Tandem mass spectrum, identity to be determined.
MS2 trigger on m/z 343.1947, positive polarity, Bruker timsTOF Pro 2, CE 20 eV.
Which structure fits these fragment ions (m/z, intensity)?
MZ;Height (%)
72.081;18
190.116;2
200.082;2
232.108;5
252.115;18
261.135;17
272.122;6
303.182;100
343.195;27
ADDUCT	[M+H]+
NEUTRAL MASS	342.1867
PRECURSOR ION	C16H25F2N4O2+
FRAGMENTS	303.182 C16H23N4O2+, 272.122 C12H16F2N3O2+, 261.135 C13H17N4O2+, 252.115 C12H15FN3O2+, 72.081 C4H10N+
FORMULA	C16H24F2N4O2
RDBE	6
GROUPS	amide, lactam, pyrazole
SMILES	CC(C)Cn1cc(NC(=O)C2CC(=O)N(C(C)C)C2)c(C(F)F)n1
